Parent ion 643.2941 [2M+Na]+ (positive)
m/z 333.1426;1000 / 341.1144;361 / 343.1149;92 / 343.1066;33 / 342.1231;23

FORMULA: C15H22N2O5
PRECURSOR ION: C30H44N4NaO10+
FRAGMENTS: 333.1426 C15H22N2NaO5+
RDBE: 6
INSTRUMENT: Bruker timsTOF Pro 2
COLLISION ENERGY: 40 eV
CCS: 247.1
